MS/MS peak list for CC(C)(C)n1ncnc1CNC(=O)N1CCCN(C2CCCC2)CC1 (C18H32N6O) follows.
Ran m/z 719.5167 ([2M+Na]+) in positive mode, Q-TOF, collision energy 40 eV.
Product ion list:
mzs = [191.1524,192.1514,371.2524]
intensities = [20,2,100]
assignment = ["C10H20N2Na+","C11H18N3+","C18H32N6NaO+"]
